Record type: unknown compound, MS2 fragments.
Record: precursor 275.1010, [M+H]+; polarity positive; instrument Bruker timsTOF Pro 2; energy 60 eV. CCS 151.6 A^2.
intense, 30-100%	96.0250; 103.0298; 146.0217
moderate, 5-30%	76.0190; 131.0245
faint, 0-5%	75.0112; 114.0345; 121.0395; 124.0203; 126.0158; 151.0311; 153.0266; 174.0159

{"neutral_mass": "274.0929", "formula": "C12H13F3N2O2", "groups": "amide, pyridine, morpholine, trifluoromethyl", "smiles": "CC1COCCN1C(=O)c1cccnc1C(F)(F)F"}
